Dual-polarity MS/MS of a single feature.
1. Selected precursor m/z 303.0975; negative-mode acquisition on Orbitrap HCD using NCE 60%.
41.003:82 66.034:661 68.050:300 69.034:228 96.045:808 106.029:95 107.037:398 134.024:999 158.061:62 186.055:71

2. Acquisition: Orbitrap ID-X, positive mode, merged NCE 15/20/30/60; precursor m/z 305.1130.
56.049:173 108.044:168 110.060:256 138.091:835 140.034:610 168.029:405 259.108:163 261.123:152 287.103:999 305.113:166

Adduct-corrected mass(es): 304.1048 from 303.0975 as [M-H]-, 304.1057 from 305.1130 as [M+H]+.
FORMULA	C15H16N2O5
FRAGMENTS	from the [M+H]+ precursor, 287.103 C15H15N2O4+, 168.029 C7H6NO4+, 140.034 C6H6NO3+, 138.091 C8H12NO+, 110.060 C6H8NO+
SMILES	CCOc1ccc(NC(=O)CCc2ocnc2C(=O)O)cc1
